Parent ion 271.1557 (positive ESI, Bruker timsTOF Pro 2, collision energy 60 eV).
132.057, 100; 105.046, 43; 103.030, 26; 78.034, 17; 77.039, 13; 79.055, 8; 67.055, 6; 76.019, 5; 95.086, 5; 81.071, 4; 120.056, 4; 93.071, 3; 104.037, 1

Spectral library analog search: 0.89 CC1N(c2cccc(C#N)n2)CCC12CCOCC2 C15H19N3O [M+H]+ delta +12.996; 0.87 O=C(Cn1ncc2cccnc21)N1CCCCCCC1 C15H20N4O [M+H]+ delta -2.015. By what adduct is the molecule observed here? [M+H]+. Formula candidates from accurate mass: C15H18N4O (+1.3 ppm), C14H23ClN2O (-5.4 ppm), C14H22O5 (+6.3 ppm); 16 CHNOPSFCl formulas within 10 ppm. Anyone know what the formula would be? C15H18N4O. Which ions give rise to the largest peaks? 132.057 C7H6N3+; 103.030 C6H3N2+; 78.034 C5H4N+. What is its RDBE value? 9. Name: N-({3H-imidazo[4,5-b]pyridin-2-yl}methyl)spiro[2.4]heptane-1-carboxamide. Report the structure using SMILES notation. O=C(NCc1nc2cccnc2[nH]1)C1CC12CCCC2.
